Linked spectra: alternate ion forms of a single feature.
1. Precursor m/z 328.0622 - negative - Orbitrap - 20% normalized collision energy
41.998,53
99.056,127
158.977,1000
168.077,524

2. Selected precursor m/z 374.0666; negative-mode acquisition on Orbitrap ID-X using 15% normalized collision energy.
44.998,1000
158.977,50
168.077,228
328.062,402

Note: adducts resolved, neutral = 329.0695 from 328.0622 as [M-H]-, 329.0684 from 374.0666 as [M+HCOO]-.
Formula	C14H17Cl2N3O2
Fragments	from the [M-H]- precursor, 168.077 C7H10N3O2-; 158.977 C7H5Cl2-; 99.056 C4H7N2O-; 41.998 CNO-
Smiles	c1c(Cl)ccc(CC(C)NC(=O)N2CCNC(=O)C2)c1Cl
Name	N-[1-(2,4-dichlorophenyl)propan-2-yl]-3-oxopiperazine-1-carboxamide
